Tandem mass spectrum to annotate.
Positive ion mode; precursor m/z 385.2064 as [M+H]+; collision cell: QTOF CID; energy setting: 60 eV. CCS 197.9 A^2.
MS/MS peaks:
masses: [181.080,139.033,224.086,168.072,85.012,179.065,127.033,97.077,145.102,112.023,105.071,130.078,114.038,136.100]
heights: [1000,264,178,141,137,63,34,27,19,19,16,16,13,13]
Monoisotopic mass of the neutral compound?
384.1984
Elemental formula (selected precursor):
C21H29N4OS+
For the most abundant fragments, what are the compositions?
224.086 C10H14N3OS+; 181.080 C9H13N2S+; 179.065 C9H11N2S+; 168.072 C8H12N2S+; 139.033 C6H7N2S+
Looking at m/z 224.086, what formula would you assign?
C10H14N3OS+
Anyone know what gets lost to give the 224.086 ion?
C11H15N
Which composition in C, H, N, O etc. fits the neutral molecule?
C21H28N4OS
Top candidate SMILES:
Cc1ccc(CC2CN(C(=O)NCCc3csc(N4CCCC4)n3)C2)cc1
